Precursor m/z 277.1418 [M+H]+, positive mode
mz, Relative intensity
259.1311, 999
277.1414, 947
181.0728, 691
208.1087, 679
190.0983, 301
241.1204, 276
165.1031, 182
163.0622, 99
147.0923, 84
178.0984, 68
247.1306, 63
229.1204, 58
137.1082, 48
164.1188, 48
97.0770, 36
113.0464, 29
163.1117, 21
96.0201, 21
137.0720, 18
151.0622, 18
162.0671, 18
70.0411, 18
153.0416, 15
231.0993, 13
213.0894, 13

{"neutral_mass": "276.1335", "candidate_formulas": "C12H16N6O2 (+3.8 ppm), C14H22F2OS (-5.1 ppm), C9H20ClF3N4 (+6.0 ppm); 18 CHNOPSFCl formulas within 10 ppm", "formula": "C12H16N6O2", "smiles": "CCn1nccc1C1OCCC1NC(=O)c1nc[nH]n1", "instrument": "Bruker timsTOF Pro 2", "collision_energy": "20 eV", "ccs": "163.5"}
